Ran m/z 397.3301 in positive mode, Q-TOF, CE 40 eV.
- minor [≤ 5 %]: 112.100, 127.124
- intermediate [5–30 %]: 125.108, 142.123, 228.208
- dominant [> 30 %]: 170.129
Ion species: [M+H]+. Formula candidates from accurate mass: C24H44O4 (-2.9 ppm), C20H40N6O2 (+3.9 ppm), C15H41ClN10 (+6.1 ppm), C28H41F (+9.1 ppm), C22H41FN4O (-9.1 ppm); 11 CHNOPSFCl formulas within 10 ppm. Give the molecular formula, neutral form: C20H40N6O2. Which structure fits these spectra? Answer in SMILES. CC(C)N1CCOC(CN2CCN(C(=O)NCC3CN(C)CCN3C)CC2)C1. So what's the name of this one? N-[(1,4-dimethylpiperazin-2-yl)methyl]-4-{[4-(propan-2-yl)morpholin-2-yl]methyl}piperazine-1-carboxamide.
